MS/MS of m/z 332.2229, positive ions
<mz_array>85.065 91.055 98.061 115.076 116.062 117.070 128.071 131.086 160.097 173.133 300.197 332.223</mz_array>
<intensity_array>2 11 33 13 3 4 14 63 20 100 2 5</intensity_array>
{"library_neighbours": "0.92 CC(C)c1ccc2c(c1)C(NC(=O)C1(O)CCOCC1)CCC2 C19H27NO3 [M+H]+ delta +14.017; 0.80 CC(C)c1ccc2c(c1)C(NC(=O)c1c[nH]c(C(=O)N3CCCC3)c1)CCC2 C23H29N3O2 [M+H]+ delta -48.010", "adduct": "[M+H]+", "candidate_formulas": "C20H29NO3 (+2.7 ppm), C18H31F2NS (+3.3 ppm), C15H30ClN5O (+5.2 ppm); 12 CHNOPSFCl formulas within 10 ppm", "formula": "C20H29NO3", "fragments": "173.133 C13H17+; 131.086 C10H11+; 98.061 C5H8NO+", "name": "4-methoxy-N-[(1R)-7-(propan-2-yl)-1,2,3,4-tetrahydronaphthalen-1-yl]oxane-4-carboxamide", "smiles": "COC1(C(=O)NC2CCCc3ccc(C(C)C)cc32)CCOCC1", "instrument": "Bruker timsTOF Pro 2", "collision_energy": "20/40/60 eV combined", "ccs": "183.7"}
